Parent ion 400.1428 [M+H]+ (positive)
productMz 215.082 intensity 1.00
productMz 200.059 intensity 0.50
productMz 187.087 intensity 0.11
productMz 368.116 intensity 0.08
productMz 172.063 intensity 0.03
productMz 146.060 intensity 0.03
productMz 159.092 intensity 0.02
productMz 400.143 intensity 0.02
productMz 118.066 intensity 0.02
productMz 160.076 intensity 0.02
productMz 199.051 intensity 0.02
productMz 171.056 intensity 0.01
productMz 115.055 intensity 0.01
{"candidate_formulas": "C21H22ClN3O3 (+1.4 ppm), C16H22FN5O4S (-5.3 ppm), C10H25F3N5O4PS (+9.6 ppm); 135 CHNOPSFCl formulas within 10 ppm", "formula": "C21H22ClN3O3", "groups": "amide, methoxy, benzene ring, pyrazole, aryl chloride", "smiles": "COc1ccccc1-c1nn(C)cc1C(=O)NCC(OC)c1ccccc1Cl", "name": "N-[2-(2-chlorophenyl)-2-methoxyethyl]-3-(2-methoxyphenyl)-1-methyl-1H-pyrazole-4-carboxamide", "instrument": "Bruker timsTOF Pro 2", "collision_energy": "20/40/60 eV combined", "ccs": "192.9"}
